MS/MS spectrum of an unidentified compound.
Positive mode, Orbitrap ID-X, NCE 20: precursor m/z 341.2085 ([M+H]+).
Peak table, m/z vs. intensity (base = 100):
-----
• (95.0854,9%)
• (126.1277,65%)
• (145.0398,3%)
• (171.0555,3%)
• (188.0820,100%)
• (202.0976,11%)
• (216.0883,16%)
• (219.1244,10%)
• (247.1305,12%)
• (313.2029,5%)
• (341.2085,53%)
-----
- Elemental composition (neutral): C18H24N6O
- Can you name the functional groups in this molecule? amide, tertiary amine, pyridine, piperazine
- What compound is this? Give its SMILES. CN1CCN(C(=O)c2cncc(-n3ccnn3)c2)C2(CCCCC2)C1
- Compound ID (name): 4-methyl-1-[5-(1H-1,2,3-triazol-1-yl)pyridine-3-carbonyl]-1,4-diazaspiro[5.5]undecane
